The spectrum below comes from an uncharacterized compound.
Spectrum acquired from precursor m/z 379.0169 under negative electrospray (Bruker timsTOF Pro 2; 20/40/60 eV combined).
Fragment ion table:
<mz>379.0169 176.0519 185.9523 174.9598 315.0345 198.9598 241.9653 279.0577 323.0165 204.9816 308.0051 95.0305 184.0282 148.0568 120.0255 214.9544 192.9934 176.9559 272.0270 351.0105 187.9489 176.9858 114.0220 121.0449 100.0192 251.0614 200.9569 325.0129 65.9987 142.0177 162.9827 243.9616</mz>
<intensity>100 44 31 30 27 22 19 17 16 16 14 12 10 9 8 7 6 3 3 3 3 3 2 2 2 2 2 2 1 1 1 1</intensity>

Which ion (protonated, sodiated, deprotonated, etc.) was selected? [M-H]-. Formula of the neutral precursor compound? C16H11Cl2FN4O2. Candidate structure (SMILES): O=C(Nc1cc(Cl)c(O)c(Cl)c1)c1cn(Cc2cccc(F)c2)nn1. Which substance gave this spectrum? N-(3,5-dichloro-4-hydroxyphenyl)-1-[(3-fluorophenyl)methyl]-1H-1,2,3-triazole-4-carboxamide.
